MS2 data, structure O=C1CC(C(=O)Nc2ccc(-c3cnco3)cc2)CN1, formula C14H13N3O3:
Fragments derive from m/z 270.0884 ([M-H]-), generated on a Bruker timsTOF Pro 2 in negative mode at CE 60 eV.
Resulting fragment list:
157.0396 100 C9H5N2O-
130.0534 59 C8H6N2-
158.0485 41 C9H6N2O-
159.0562 29 C9H7N2O-
104.0500 13 C7H6N-
141.0451 8 C9H5N2-
211.0514 8 C12H7N2O2-
98.0246 8 C4H4NO2-
129.0459 8 C8H5N2-
185.0714 4 C11H9N2O-
140.0512 3 C10H6N-
82.0308 3 C4H4NO-
